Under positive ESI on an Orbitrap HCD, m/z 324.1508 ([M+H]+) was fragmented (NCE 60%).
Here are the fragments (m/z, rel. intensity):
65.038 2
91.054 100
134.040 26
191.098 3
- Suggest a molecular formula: C19H18FN3O
- Assigned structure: N#Cc1ccc(CN2CCN(Cc3ccccc3)C(=O)C2)c(F)c1
- Compound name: 4-[(4-Benzyl-3-oxopiperazin-1-yl)methyl]-3-fluorobenzonitrile
